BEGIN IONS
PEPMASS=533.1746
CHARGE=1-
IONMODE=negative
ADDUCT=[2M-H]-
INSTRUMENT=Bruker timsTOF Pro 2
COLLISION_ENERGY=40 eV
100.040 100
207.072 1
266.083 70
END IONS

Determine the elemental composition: C13H14FNO4. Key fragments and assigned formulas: 266.083 C13H13FNO4-; 100.040 C4H6NO2-. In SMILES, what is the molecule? COc1ccc(CC(=O)NC2(C(=O)O)CC2)cc1F. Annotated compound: 1-[2-(3-fluoro-4-methoxyphenyl)acetamido]cyclopropane-1-carboxylic acid.
